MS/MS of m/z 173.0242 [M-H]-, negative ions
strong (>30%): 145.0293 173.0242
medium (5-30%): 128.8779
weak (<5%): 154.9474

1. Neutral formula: C10H6O3
2. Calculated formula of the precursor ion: C10H5O3-
3. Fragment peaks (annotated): 145.0293 C9H5O2-
4. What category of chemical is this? Benzenoids > Naphthalenes > Naphthoquinones
5. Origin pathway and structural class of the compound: Polyketides / Naphthalenes / Naphthoquinones
6. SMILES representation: O=C1C=C(O)c2ccccc2C1=O
7. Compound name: Lawsone
8. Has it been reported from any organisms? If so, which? Impatiens balsamina, Lawsonia inermis and 4 more
9. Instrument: Orbitrap ID-X
10. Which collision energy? 30% (normalized)
